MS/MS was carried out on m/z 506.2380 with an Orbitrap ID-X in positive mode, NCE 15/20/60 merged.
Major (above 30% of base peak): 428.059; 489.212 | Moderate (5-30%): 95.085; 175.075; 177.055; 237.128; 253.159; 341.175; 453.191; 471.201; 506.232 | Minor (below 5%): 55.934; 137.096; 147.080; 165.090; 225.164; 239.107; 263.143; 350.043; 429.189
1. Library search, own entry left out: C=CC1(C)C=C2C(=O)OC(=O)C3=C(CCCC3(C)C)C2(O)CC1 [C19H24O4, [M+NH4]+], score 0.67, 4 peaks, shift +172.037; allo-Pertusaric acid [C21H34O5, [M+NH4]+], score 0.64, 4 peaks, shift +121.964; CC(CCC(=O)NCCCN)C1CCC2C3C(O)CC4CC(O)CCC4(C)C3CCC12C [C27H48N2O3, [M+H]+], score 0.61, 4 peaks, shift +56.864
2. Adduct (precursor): [M+NH4]+
3. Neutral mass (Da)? 488.2046
4. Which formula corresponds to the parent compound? C26H32O9
5. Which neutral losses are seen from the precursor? H3N (ammonia from the adduct) to 489.212
6. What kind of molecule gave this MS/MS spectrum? Steroids and steroid derivatives / Steroid lactones
7. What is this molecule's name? Terretonin
8. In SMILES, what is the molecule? C=C1CC2(O)C3(C)CCC(=O)C(C)(C)C3=C(O)C(=O)C2(C)C2C(=O)OC(C)(C(=O)OC)C(=O)C12C
